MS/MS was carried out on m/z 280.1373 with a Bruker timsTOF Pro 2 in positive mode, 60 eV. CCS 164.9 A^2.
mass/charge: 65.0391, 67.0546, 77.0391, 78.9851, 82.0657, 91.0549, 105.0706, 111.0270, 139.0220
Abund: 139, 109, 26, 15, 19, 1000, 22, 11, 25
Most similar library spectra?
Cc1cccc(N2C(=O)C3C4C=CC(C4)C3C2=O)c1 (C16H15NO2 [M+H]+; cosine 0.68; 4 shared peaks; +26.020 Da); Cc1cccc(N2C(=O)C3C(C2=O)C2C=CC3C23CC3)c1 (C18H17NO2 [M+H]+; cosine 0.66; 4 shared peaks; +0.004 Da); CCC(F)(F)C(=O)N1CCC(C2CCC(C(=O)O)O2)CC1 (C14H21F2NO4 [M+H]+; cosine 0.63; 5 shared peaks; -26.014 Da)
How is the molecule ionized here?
[M+H]+
What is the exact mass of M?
279.1293
Best-fit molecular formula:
C15H21NO2S
Which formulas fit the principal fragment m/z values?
91.0549 C7H7+; 67.0546 C5H7+; 65.0391 C5H5+
Neutral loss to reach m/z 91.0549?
C8H15NO2S
Predicted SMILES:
Cc1ccc(S(=O)(=O)CC(C)NC2CC=CC2)cc1
Identify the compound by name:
N-[1-(4-methylbenzenesulfonyl)propan-2-yl]cyclopent-3-en-1-amine
